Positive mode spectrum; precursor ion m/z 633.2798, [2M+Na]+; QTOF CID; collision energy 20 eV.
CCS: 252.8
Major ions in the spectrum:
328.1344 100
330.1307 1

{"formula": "C17H23NO2S"}
